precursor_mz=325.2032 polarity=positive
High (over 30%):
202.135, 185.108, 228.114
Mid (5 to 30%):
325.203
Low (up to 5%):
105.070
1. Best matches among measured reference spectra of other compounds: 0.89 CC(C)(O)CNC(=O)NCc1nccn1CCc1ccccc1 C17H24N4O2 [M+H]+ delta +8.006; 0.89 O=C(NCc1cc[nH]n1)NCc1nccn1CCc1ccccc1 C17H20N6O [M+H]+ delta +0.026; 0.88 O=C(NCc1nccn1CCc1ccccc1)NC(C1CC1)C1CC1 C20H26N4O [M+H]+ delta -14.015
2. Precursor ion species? [M+H]+
3. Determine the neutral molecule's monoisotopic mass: 324.1950
4. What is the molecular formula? C19H24N4O
5. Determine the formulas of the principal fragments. 228.114 C13H14N3O+; 202.135 C12H16N3+; 185.108 C12H13N2+
6. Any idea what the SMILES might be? C#CC(NC(=O)NCc1nccn1CCc1ccccc1)C(C)C
7. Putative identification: 3-(4-methylpent-1-yn-3-yl)-1-{[1-(2-phenylethyl)-1H-imidazol-2-yl]methyl}urea
8. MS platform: Bruker timsTOF Pro 2
9. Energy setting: 20 eV
10. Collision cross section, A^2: 178.6
